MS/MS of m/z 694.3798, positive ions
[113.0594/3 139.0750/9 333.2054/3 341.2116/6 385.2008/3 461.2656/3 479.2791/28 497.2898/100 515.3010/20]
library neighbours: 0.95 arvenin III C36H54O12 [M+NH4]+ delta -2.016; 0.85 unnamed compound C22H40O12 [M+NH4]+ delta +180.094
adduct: [M+NH4]+
neutral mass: 676.3459
formula: C36H52O12
rdbe: 11
class: Steroidal glycosides
name: Cucurbitacine I glucoside
smiles: C12(C)CC(O)C(C(C)(O)C(=O)C=CC(C)(C)O)C1(C)CC(=O)C1(C)C3C=C(OC4OC(CO)C(O)C(O)C4O)C(=O)C(C)(C)C3=CCC12
reported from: Citrullus colocynthis, Bryonia cretica, Citrullus lanatus
instrument: Orbitrap ID-X
collision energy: NCE 15
